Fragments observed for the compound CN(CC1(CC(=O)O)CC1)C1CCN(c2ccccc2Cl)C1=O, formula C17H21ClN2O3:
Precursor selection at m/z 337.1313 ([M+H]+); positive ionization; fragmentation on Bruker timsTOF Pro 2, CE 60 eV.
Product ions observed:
# MAJOR
140.0268 [C7H7ClN+]
# MODERATE
77.0390 [C6H5+], 138.0111 [C7H5ClN+]
# MINOR
71.0495 [C4H7O+], 104.0499 [C7H6N+], 111.0003 [C6H4Cl+], 130.0655 [C9H8N+]
Collision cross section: 174.4
